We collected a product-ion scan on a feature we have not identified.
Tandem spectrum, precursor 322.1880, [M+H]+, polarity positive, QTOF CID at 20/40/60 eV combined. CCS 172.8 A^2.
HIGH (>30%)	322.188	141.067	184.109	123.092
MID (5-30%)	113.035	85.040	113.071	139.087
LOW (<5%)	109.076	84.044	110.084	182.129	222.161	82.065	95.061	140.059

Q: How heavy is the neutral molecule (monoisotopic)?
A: 321.1801
Q: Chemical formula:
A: C15H23N5O3
Q: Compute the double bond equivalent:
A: 7
Q: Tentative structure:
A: Cc1n[nH]c(C)c1C1COCCN1CCCN1C(=O)CNC1=O
Q: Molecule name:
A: 3-{3-[3-(3,5-dimethyl-1H-pyrazol-4-yl)morpholin-4-yl]propyl}imidazolidine-2,4-dione
